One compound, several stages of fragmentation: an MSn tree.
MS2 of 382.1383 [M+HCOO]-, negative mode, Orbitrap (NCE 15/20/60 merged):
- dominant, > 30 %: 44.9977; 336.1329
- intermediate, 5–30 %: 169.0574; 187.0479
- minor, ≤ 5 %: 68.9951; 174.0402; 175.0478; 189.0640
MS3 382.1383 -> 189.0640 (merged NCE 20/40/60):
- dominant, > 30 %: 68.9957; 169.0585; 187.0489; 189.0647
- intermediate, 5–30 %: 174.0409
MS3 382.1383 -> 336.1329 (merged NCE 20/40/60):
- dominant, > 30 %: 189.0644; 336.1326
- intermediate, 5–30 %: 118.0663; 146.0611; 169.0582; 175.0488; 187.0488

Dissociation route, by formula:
C18H19F3N3O3- -(C10H11NO3)-> C8H8F3N2-
C18H19F3N3O3- -(CH2O2)-> C17H17F3N3O-
Formula: C17H18F3N3O
Smiles: CC(NC(=O)Cn1nc(C(F)(F)F)cc1C1CC1)c1ccccc1
